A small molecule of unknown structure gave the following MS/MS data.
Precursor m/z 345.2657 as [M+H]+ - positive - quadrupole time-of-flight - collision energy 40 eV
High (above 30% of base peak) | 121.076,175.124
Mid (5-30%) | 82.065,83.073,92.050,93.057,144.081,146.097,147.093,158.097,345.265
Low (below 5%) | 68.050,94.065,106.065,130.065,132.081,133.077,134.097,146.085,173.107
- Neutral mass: 344.2576
- What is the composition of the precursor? C20H33N4O+
- Peak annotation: 175.124 C11H15N2+; 121.076 C7H9N2+; 92.050 C6H6N+
- Deduce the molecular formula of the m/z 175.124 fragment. C11H15N2+
- Loss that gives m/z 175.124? C9H18N2O
- Top-ranked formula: C20H32N4O
- Compute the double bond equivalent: 7
- Structural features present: lactam; secondary amine; tertiary amine; pyridine; piperidine
- Top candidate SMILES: CC(C)(C)C1NC(=O)CCC1NC1CCN(Cc2ccccn2)CC1
